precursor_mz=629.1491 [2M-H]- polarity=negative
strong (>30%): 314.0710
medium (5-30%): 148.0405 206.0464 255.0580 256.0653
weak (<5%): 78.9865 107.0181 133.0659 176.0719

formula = C13H17NO6S
fragments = 314.0710 C13H16NO6S-, 256.0653 C11H14NO4S-, 206.0464 C10H8NO4-, 176.0719 C10H10NO2-, 148.0405 C8H6NO2-, 78.9865 CH3O2S-
rdbe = 6
smiles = Cc1cc(OCC(=O)O)ccc1NC(=O)C(C)S(C)(=O)=O
name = 2-[4-(2-methanesulfonylpropanamido)-3-methylphenoxy]acetic acid
instrument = Bruker timsTOF Pro 2
collision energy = 20/40/60 eV combined
ccs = 234.2
